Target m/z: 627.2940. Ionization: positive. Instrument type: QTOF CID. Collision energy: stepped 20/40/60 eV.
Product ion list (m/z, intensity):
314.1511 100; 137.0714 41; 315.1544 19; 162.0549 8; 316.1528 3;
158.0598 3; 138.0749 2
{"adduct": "[2M+H]+", "neutral_mass": "313.1426", "formula": "C17H19N3O3", "fragments": "314.1511 C17H20N3O3+, 162.0549 C9H8NO2+, 137.0714 C7H9N2O+", "groups": "carboxylic acid, amide, benzene ring, pyrazole", "name": "2-[1-(1,3,5-trimethyl-1H-pyrazole-4-carbonyl)-2,3-dihydro-1H-indol-3-yl]acetic acid", "smiles": "Cc1nn(C)c(C)c1C(=O)N1CC(CC(=O)O)c2ccccc21"}
